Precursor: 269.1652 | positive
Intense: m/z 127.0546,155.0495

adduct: [M+H]+
formula: C17H20N2O
fragments: 155.0495 C11H7O+, 127.0546 C10H7+
groups: amide, primary amine, benzene ring, piperidine
smiles: NCC1CCN(C(=O)c2ccc3ccccc3c2)CC1
instrument: Bruker timsTOF Pro 2
collision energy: 40 eV
ccs: 164.9
